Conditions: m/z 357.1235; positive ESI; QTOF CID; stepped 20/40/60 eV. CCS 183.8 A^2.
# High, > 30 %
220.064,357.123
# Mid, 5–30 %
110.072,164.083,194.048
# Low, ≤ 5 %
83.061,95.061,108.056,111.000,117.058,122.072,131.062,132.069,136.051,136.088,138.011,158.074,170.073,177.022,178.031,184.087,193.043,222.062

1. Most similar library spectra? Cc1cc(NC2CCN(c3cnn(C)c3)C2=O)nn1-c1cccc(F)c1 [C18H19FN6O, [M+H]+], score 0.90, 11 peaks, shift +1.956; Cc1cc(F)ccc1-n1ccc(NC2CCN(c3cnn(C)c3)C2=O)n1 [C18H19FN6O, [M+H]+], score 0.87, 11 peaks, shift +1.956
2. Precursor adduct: [M+H]+
3. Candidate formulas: C17H17ClN6O (+2.8 ppm), C12H17ClF4N6 (+6.4 ppm), C17H22FO5P (-7.5 ppm), C10H22ClN6O4P (+9.4 ppm), C10H21F5N4S2 (+9.7 ppm); 101 CHNOPSFCl formulas within 10 ppm
4. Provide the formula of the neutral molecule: C17H17ClN6O
5. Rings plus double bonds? 12
6. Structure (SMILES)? Cn1cc(N2CCC(Nc3ccn(-c4ccccc4Cl)n3)C2=O)cn1
